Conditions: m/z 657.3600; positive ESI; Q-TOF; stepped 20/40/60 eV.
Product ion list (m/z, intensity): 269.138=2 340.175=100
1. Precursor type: [2M+Na]+
2. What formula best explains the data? C16H23N5O2
3. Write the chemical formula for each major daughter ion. 340.175 C16H23N5NaO2+
4. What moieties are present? amide; pyrazole
5. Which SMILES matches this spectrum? CCc1nnc(CC2CCC(NC(=O)c3cc(C)n(C)n3)C2)o1
